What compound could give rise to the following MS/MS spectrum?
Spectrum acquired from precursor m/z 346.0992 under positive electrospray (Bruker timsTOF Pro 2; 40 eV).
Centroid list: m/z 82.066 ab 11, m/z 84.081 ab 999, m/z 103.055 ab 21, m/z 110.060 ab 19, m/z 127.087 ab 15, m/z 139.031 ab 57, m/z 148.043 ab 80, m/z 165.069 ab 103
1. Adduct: [M+H]+
2. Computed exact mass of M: 345.0914
3. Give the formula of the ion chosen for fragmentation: C14H21ClN3O3S+
4. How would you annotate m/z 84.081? C5H10N+
5. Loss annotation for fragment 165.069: C9H8ClNO
6. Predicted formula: C14H20ClN3O3S
7. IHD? 6
8. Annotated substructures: sulfonamide, urea, benzene ring, piperidine, aryl chloride
9. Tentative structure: NS(=O)(=O)C1CCCN(C(=O)NCCc2cccc(Cl)c2)C1
